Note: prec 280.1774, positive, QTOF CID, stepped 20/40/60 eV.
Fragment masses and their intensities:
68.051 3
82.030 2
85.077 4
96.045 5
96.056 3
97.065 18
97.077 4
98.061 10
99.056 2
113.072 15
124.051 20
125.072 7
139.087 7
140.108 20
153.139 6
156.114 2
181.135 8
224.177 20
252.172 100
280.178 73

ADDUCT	[M+H]+
NEUTRAL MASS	279.1695
FORMULA	C13H21N5O2
RDBE	6
SMILES	CC(C)CC1C(=O)NCCN1C(=O)Cc1cnnn1C
NAME	4-[2-(1-methyl-1H-1,2,3-triazol-5-yl)acetyl]-3-(2-methylpropyl)piperazin-2-one
